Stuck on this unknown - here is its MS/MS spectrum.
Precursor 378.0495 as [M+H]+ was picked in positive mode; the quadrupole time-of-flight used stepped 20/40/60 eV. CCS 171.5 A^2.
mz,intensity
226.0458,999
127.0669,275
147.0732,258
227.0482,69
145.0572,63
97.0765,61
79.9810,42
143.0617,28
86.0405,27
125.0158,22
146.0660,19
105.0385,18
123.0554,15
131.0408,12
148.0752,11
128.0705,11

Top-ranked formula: C14H14ClF2N3O3S. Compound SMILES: n1c(C)c(C(F)F)c(S(=O)(=O)NC2COc3cccc(Cl)c32)n1C.
